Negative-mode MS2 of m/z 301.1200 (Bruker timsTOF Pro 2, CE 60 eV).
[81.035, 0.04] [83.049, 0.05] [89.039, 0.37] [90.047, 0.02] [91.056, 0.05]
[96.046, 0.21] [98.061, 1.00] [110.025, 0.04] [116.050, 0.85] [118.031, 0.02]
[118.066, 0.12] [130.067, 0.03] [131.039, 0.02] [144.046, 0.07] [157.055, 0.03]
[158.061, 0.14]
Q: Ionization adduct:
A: [M-H]-
Q: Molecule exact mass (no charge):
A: 302.1267
Q: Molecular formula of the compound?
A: C16H18N2O4
Q: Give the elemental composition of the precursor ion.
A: C16H17N2O4-
Q: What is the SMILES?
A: O=C(O)c1ccc2c(c1)CN(C(=O)CN1CCCCC1=O)C2
